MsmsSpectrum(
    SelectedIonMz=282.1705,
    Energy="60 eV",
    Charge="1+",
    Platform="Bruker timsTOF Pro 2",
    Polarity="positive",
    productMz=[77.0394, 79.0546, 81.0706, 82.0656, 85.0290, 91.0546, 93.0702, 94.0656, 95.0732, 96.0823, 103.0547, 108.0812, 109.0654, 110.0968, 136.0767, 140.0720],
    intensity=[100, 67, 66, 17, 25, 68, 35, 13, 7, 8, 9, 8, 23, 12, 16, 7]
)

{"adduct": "[M+H]+", "formula": "C15H23NO4", "groups": "carboxylic acid, amide, piperidine", "smiles": "C(CC(=O)N1CCC2(CC1)CC2C(=O)O)C1CCCO1", "name": "6-[3-(oxolan-2-yl)propanoyl]-6-azaspiro[2.5]octane-1-carboxylic acid"}
